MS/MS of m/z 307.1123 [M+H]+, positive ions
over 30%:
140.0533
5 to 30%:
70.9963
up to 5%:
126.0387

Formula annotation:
C15H18N2O3S
What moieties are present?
amide; benzene ring; thiazole
Predicted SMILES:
CC(C)c1nc(COc2ccc(OCC(N)=O)cc2)cs1
Which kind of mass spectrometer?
Bruker timsTOF Pro 2
Which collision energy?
40 eV
Collision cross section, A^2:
165.8
